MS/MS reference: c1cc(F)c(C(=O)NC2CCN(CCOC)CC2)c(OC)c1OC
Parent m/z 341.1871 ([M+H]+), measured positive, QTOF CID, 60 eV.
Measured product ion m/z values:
mass_to_charge = [95.030, 110.017, 138.012, 139.019, 140.027, 167.014, 168.022, 183.046]
RelativeIntensity = [5, 7, 15, 88, 100, 7, 33, 33]
